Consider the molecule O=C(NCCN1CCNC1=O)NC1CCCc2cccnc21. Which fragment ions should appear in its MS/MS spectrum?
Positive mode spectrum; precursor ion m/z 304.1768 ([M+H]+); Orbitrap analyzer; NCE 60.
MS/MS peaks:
m/z (Th)	70.0648	71.0600	113.0706	117.0569	130.0648	132.0804
Rel. Int.	2	2	31	13	2	100
assignment	C4H8N+	C3H7N2+	C5H9N2O+	C8H7N+	C9H8N+	C9H10N+
